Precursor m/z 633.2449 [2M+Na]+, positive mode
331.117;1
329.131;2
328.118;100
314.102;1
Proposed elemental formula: C14H16FN5O2
Major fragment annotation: 328.118 C14H16FN5NaO2+
MS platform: Bruker timsTOF Pro 2
Collision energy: 20 eV
